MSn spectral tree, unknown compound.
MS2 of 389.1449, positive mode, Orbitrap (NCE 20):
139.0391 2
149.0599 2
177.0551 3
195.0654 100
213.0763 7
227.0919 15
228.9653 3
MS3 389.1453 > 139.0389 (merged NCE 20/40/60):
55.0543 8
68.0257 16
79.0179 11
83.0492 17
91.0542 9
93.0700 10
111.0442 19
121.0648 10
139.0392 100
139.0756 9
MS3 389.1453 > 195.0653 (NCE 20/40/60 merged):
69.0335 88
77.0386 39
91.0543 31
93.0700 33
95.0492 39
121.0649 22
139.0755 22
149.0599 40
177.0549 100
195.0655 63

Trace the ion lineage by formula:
C17H25O10+ -(C10H18O7)-> C7H7O3+
C17H25O10+ -(C7H14O6)-> C10H11O4+
Adduct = [M+H]+
Formula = C17H24O10
Np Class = Terpenoids; Monoterpenoids
Smiles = COC(=O)C1=COC(OC2OC(CO)C(O)C(O)C2O)C2C(C)CC(=O)C12
Name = Verbenalin
Main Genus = Verbena
